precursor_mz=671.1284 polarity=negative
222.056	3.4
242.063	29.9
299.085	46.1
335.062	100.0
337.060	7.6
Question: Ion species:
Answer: [2M-H]-
Question: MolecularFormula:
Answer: C16H14ClFN2O3
Question: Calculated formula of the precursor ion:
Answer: C32H27Cl2F2N4O6-
Question: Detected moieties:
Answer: amide, phenol, benzene ring, aryl fluoride, aryl chloride
Question: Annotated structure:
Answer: CNC(=O)c1cc(NC(=O)Cc2ccc(O)cc2Cl)ccc1F
Question: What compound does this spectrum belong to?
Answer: 5-[2-(2-chloro-4-hydroxyphenyl)acetamido]-2-fluoro-N-methylbenzamide
Question: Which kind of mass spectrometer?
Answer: Bruker timsTOF Pro 2
Question: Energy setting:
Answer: stepped 20/40/60 eV
Question: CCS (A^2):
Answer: 232.7
